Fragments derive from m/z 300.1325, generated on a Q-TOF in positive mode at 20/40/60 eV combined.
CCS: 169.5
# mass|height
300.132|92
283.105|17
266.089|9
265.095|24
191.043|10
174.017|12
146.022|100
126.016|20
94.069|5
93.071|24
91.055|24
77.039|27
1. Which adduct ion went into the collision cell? [M+H]+
2. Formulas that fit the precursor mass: C14H16F3N3O (+2.3 ppm), C11H18ClN7O (-3.1 ppm), C13H21ClF3NO (-3.9 ppm), C16H17N3O3 (-5.9 ppm), C9H23ClN5O2P (-8.6 ppm); 33 CHNOPSFCl formulas within 10 ppm
3. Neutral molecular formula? C14H16F3N3O
4. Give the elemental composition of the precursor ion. C14H17F3N3O+
5. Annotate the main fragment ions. 283.105 C14H14F3N2O+; 265.095 C14H12F3N2+; 174.017 C7H3F3NO+; 146.022 C6H3F3N+; 77.039 C6H5+
6. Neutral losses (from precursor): H3N (ammonia) to 283.105
7. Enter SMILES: NC1CC(NC(=O)c2cc(C(F)(F)F)ccn2)C12CCC2
